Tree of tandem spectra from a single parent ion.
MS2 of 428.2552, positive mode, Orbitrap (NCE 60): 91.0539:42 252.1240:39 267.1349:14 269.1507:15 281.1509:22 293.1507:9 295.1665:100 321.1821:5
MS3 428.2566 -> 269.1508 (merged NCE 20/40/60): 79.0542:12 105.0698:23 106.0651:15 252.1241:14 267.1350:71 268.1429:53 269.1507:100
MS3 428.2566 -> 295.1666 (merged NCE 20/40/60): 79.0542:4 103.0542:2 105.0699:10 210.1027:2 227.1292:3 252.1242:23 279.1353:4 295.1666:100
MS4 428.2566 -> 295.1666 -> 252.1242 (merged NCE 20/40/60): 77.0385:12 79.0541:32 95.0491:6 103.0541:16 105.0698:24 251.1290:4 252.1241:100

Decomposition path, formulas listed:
C25H30N7+ -(C11H13N)-> C14H17N6+
C25H30N7+ -(C9H11N)-> C16H19N6+ -(C2H5N)-> C14H14N5+
Question: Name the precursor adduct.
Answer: [M+H]+
Question: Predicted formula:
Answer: C25H29N7
Question: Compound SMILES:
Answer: Cc1ccc(Nc2nc(N3CCN(Cc4ccccc4)CC3)nc3c2cnn3C)cc1C
